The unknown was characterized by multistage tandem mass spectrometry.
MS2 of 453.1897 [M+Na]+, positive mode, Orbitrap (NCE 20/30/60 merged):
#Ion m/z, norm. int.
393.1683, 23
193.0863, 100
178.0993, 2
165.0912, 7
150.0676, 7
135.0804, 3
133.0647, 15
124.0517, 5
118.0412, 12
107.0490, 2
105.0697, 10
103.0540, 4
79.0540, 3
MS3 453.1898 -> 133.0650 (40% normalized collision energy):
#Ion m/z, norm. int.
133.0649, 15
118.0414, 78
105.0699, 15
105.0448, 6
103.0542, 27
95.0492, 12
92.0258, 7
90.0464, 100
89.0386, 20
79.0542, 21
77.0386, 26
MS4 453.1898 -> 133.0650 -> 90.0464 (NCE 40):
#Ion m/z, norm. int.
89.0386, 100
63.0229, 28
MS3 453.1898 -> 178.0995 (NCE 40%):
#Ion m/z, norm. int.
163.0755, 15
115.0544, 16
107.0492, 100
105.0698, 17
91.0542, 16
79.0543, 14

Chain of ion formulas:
C24H30NaO7+ -(C15H21NaO6)-> C9H9O+ -(C2H3O)-> C7H6+
C24H30NaO7+ -(C13H16NaO5)-> C11H14O2+
{"formula": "C24H30O7", "np_class": "Shikimates and Phenylpropanoids; Lignans", "smiles": "C=CCc1cc(OC)c(OC(C)C(OC(C)=O)c2ccc(OC)c(OC)c2)c(OC)c1", "name": "Maceneolignan H", "reported_from": "Myristica fragrans"}
